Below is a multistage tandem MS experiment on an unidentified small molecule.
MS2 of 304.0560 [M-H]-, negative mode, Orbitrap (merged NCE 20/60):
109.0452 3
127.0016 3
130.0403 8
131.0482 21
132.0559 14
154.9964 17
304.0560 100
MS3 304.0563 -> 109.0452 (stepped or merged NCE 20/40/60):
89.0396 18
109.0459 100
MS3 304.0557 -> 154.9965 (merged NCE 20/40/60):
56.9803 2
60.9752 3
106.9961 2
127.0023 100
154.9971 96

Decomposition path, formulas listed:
C14H11FN3O2S- -(C7H5N3O2S)-> C7H6F-
Formula	C14H12FN3O2S
Smiles	c1cc(F)cc(C)c1S(=O)(=O)Nc1ccn2nccc2c1
